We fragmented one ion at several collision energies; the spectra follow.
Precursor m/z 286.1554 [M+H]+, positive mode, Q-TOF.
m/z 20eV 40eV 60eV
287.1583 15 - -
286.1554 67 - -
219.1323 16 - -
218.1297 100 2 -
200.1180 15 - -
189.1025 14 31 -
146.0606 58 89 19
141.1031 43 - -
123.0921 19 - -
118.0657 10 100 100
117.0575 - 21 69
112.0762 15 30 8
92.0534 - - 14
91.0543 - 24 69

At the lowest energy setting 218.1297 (C12H16N3O+) is the base peak; at the highest, 118.0657 (C8H8N+) is.
formula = C16H19N3O2
smiles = c1ccncc1C1CC1C(=O)N1CCN(C(=O)C2CC2)C1
name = rac-3-[(1R,2R)-2-(3-cyclopropanecarbonylimidazolidine-1-carbonyl)cyclopropyl]pyridine
